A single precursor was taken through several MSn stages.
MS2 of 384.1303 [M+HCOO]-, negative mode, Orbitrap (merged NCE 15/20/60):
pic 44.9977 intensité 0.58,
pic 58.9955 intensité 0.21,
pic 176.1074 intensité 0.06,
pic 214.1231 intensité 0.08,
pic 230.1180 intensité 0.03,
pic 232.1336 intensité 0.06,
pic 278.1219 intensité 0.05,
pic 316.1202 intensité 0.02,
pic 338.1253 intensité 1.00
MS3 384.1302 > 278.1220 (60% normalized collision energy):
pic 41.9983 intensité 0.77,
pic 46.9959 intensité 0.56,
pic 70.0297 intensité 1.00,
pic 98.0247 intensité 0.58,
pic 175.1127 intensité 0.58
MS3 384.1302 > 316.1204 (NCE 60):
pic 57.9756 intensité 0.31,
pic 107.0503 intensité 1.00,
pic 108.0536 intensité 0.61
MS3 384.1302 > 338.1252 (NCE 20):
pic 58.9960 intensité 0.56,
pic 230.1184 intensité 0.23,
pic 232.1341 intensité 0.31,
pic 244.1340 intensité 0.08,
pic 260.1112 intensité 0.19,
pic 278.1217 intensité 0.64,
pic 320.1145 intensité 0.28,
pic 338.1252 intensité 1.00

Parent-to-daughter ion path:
C18H26NO4S2- -(C3H6O2S)-> C15H20NO2S-
C18H26NO4S2- -(CH2O2)-> C17H24NO2S2-
Formula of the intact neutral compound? C17H25NO2S2
Proposed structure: C(C)(C)(C)c1ccc(C(=O)NCC2(O)CSCCSC2)cc1
